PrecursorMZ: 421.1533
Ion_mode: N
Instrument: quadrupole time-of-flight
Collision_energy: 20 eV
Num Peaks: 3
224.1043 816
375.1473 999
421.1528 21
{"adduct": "[M+HCOO]-", "candidate_formulas": "C17H29Cl2F3O (+0.9 ppm), C18H21FN4O4 (+1.1 ppm), C14H20N10OS (+2.3 ppm), C21H28O2S2 (+5.4 ppm), C21H23ClF2N2 (+8.8 ppm); 103 CHNOPSFCl formulas within 10 ppm", "formula": "C18H21FN4O4", "smiles": "C1(=O)CCC(=O)N1CC(=O)N1CCN(C(=O)NCc2ccc(F)cc2)CC1", "name": "4-[2-(2,5-dioxopyrrolidin-1-yl)acetyl]-N-[(4-fluorophenyl)methyl]piperazine-1-carboxamide"}
